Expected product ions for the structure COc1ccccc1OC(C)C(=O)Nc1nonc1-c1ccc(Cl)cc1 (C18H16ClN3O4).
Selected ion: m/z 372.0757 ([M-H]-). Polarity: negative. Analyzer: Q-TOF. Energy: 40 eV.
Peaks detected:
strong (>30%): 108.021
medium (5-30%): 95.025 111.021 123.045 [C7H7O2-]
weak (<5%): 219.078
